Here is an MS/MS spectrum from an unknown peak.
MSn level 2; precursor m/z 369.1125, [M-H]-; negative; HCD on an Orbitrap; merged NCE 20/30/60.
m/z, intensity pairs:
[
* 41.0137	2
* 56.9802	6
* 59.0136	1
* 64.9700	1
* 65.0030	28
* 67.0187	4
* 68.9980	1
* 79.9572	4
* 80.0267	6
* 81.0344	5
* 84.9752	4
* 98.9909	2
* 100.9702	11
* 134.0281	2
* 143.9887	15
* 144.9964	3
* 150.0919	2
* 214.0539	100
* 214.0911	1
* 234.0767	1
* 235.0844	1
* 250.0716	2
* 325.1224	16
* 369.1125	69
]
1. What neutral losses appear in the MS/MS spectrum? CO2 (carbon dioxide) to 325.1224
2. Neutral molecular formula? C16H22N2O6S
3. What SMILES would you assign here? Cc1oc(C(=O)N2CCCC(C(=O)O)C2)cc1S(=O)(=O)N1CCCC1
